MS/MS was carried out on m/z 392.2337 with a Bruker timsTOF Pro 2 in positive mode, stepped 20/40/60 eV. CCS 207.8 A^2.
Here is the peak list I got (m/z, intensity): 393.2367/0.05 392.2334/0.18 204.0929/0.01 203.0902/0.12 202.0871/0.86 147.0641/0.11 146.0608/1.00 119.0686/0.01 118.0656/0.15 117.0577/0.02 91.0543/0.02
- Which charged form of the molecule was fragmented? [M+H]+
- Formula: C24H29N3O2
- Present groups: amide, tertiary amine, benzene ring, piperazine
- Write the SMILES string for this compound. CCC(=O)N1CCc2cc(C(=O)N3CCN(CCc4ccccc4)CC3)ccc21
